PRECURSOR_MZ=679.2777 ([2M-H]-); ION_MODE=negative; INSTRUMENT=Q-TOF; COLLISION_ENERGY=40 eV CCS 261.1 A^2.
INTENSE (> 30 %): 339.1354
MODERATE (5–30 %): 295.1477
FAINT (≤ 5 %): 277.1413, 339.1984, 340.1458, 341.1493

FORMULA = C19H20N2O4
RDBE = 11
